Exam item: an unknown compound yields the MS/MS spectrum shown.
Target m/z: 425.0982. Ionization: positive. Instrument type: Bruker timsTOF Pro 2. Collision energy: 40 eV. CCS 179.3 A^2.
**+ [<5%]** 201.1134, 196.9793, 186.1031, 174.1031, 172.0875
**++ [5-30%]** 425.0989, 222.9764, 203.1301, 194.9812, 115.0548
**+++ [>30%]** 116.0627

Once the [M+H]+ adduct is accounted for, M = 425.0982 - 1.0073 = 424.0909 Da.
Elemental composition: C21H21BrN4O, +2.5 ppm, RDBE 13.
How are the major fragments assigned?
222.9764 C10H8BrO+, loss of C11H14N4
203.1301 C11H15N4+, loss of C10H7BrO
194.9812 C9H8Br+, loss of C12H14N4O
116.0627 C9H8+, loss of C12H14BrN4O
115.0548 C9H7+, loss of C12H15BrN4O
Fragment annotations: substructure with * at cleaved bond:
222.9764 *C(=O)C1(c2cccc(Br)c2)CC1
203.1301 *N1CCCC(c2nnc3ccccn23)C1
194.9812 *C1(c2cccc(Br)c2)CC1
116.0627 *c1cccc(C2(*)CC2)c1
Annotation: O=C(N1CCCC(c2nnc3ccccn23)C1)C1(c2cccc(Br)c2)CC1, C21H21BrN4O
